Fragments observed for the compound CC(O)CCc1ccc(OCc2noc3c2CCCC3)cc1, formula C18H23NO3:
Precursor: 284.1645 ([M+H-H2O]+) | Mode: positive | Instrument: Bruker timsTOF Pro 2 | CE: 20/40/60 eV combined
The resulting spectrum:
77.039;14.4,
79.054;18.3,
136.076;53.1,
161.097;37.1,
214.123;27.8,
242.118;100.0,
284.165;56.3
